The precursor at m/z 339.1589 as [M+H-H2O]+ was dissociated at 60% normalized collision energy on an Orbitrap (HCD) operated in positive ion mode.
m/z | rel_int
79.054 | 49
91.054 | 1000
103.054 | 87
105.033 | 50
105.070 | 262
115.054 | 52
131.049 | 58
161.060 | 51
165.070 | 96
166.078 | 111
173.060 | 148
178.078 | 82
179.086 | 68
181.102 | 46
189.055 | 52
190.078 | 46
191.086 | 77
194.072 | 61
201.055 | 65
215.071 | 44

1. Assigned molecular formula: C21H24O5
2. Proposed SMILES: COc1cc(CCc2ccccc2)c(C(=O)O)c2c1CC(C(C)(C)O)O2
